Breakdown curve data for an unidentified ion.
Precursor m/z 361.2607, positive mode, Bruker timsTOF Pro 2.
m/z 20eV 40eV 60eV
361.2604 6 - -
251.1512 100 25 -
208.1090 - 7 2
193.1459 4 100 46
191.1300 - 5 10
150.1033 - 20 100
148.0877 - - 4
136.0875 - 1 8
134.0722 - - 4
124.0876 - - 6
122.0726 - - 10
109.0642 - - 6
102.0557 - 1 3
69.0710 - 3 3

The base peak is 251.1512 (C12H19N4O2+) when the collision energy is low and 150.1033 (C8H12N3+) when it is high.
ADDUCT	[M+H]+
FRAGMENTS	251.1512 C12H19N4O2+; 193.1459 C10H17N4+; 150.1033 C8H12N3+
FORMULA	C20H32N4O2
SMILES	O(CC(=O)N1CCN(c2cc(C3CC3)n[nH]2)CC1)C1CCCCC1CC
